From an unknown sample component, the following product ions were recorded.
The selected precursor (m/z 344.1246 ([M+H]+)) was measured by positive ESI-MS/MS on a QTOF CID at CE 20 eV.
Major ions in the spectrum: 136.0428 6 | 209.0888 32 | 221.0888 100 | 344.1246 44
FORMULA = C15H19F2N3O2S
SMILES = Cc1nn(-c2ccc(F)cc2F)c(C)c1CNCCS(C)(=O)=O
NAME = {[1-(2,4-difluorophenyl)-3,5-dimethyl-1H-pyrazol-4-yl]methyl}(2-methanesulfonylethyl)amine
